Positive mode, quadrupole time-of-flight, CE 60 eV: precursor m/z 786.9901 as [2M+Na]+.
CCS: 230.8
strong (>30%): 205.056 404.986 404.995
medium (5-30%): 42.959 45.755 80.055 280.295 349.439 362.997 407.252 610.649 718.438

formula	C13H10ClF3N2O4S
smiles	COc1cccc(OC(F)(F)F)c1CNC(=O)c1snc(O)c1Cl
